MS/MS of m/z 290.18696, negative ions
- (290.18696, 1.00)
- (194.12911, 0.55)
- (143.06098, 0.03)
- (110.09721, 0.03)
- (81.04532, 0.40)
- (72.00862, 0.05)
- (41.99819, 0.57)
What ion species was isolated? [M-H]-. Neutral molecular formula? C16H25N3O2. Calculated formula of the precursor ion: C16H24N3O2-. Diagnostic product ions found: 41.99819 = cyanate. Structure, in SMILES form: CCC(CC)n1nc(C)cc1C(=O)NC1C=CC(CO)C1. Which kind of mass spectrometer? Orbitrap ID-X, MSn scans merged into one pseudo-MS2. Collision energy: NCE 20/30/40/60 merged.
